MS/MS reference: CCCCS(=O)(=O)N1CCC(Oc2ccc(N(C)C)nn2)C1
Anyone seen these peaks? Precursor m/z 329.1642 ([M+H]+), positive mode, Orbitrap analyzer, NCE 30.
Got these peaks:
| m/z | rel. int. |
|---|---|
| 57.0696 | 125 |
| 70.0647 | 750 |
| 114.0909 | 59 |
| 140.0815 | 999 |
| 171.0206 | 660 |
| 190.0894 | 367 |
| 199.0521 | 375 |
| 329.1644 | 101 |
